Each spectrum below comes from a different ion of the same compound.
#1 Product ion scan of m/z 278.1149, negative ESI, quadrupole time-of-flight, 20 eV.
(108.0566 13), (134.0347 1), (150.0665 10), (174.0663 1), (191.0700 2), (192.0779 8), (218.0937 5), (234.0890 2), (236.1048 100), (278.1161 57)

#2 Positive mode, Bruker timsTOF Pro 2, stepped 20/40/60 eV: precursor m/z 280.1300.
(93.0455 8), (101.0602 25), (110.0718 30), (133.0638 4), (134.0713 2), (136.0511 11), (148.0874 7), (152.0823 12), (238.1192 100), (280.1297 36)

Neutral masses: 279.1222 from 278.1149 as [M-H]-; 279.1227 from 280.1300 as [M+H]+.
Formula	C13H17N3O4
Fragments	from the [M-H]- precursor, 236.1048 C11H14N3O3-; 218.0937 C11H12N3O2-; 192.0779 C9H10N3O2-; 150.0665 C7H8N3O-; 108.0566 C5H6N3-
Smiles	CC(=O)Nc1ncccc1NC(=O)C1OCCOC1C
